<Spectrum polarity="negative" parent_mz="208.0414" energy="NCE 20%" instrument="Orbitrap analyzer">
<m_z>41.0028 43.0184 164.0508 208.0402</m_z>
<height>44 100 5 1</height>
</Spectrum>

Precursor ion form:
[M-H]-
Formulas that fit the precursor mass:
C8H10F3NS (+0.3 ppm), C10H8FNO3 (-0.7 ppm), C6H7N7S (+1.5 ppm), C5H9ClFN5O (+3.4 ppm); 6 CHNOPSFCl formulas within 5 ppm
What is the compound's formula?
C10H8FNO3
What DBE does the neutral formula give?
7
Functional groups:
carboxylic acid; benzene ring; aryl fluoride
Inferred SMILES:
O=C(O)C1CC(c2cccc(F)c2)=NO1
